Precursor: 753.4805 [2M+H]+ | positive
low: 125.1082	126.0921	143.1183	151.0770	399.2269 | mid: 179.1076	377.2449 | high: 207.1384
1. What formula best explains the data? C21H32N2O4
2. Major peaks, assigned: 377.2449 C21H33N2O4+, 207.1384 C13H19O2+, 179.1076 C11H15O2+
3. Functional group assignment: amide; lactam; benzene ring
4. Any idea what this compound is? 2-(3,4-diethoxyphenyl)-N-(2,2-dimethyl-6-oxopiperidin-3-yl)-2-methylpropanamide
5. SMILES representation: C1(C)(C)NC(=O)CCC1NC(=O)C(C)(C)c1ccc(OCC)c(OCC)c1
6. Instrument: Bruker timsTOF Pro 2
7. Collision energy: 60 eV
8. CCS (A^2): 266.2
